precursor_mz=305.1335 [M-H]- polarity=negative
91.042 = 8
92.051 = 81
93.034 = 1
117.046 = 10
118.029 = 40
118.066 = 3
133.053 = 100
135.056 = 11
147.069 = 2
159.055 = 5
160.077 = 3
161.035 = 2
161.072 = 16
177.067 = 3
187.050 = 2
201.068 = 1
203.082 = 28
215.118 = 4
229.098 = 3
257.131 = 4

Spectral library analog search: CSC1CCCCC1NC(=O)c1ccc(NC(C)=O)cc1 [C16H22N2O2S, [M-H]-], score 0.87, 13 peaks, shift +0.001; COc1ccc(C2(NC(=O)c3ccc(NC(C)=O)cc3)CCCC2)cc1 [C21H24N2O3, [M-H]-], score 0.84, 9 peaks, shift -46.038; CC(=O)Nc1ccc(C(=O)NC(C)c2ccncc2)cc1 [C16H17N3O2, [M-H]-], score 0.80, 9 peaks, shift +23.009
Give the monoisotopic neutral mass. 306.1402
What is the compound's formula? C16H22N2O2S
Formula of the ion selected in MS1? C16H21N2O2S-
Proposed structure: CSC1CCCC(NC(=O)c2ccc(NC(C)=O)cc2)C1
Instrument: Bruker timsTOF Pro 2
Collision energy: 60 eV
Collision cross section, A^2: 186.1
